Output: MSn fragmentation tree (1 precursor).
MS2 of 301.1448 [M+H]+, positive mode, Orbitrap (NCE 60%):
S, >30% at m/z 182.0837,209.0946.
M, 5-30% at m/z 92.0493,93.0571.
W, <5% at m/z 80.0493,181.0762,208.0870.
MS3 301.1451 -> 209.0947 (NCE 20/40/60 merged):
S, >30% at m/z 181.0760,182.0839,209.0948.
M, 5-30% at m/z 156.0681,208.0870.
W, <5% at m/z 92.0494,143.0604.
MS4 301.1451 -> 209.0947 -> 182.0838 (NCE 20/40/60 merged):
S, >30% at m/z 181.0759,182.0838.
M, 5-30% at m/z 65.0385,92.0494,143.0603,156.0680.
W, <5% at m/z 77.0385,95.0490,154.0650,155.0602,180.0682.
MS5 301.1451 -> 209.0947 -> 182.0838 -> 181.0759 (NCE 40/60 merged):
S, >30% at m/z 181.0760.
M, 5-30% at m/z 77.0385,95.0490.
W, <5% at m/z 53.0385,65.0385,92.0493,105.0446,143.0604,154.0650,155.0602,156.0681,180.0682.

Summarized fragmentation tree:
C19H17N4+ -(C6H6N)-> C13H11N3+ -(CHN)-> C12H10N2+ -(H)-> C12H9N2+
Question: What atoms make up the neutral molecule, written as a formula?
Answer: C19H16N4
Question: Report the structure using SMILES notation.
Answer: c1cncc(CNc2cccc(-c3nc4ccccc4[nH]3)c2)c1
